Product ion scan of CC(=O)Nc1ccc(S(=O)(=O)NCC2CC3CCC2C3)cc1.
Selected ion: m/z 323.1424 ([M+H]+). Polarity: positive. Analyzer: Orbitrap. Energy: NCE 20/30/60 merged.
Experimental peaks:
Big peaks, over 30%: [67.0539, 95.0128, 109.1008, 178.0862, 198.0218, 215.0486, 323.1393]
Mid-size peaks, 5 to 30%: [65.0383, 108.0439, 134.0597, 136.0754, 146.0601]
